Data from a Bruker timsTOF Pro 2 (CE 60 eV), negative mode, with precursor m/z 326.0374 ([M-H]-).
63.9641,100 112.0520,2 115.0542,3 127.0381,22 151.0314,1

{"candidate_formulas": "C13H14ClN3O3S (+0.7 ppm), C11H19ClNO4PS (-4.3 ppm), C12H3F2N9O (+5.5 ppm); 89 CHNOPSFCl formulas within 10 ppm", "formula": "C13H14ClN3O3S", "precursor_ion": "C13H13ClN3O3S-", "fragments": "63.9641 O2S-", "groups": "sulfone, benzene ring, aryl chloride", "smiles": "CCn1c(O)nnc1S(=O)(=O)C1CCc2c(Cl)cccc21"}
